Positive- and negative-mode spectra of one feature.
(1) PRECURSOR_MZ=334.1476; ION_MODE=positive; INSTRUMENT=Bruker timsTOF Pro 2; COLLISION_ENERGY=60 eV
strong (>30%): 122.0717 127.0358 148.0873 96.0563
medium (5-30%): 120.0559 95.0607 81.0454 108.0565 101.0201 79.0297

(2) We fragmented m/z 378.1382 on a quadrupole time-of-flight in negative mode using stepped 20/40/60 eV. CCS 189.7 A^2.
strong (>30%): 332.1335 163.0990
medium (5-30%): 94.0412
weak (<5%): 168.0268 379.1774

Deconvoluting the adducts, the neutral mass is 333.1403 from 334.1476 as [M+H]+; 333.1400 from 378.1382 as [M+HCOO]-.
- Which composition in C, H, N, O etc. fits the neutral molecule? C16H17F2N5O
- Fragment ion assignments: from the [M+HCOO]- precursor, 332.1335 C16H16F2N5O-; 168.0268 C8H4F2NO-; 163.0990 C8H11N4-; 94.0412 C4H4N3-
- What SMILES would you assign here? O=C(NCc1ccc(F)c(F)c1)N1CCN(c2cccnn2)CC1
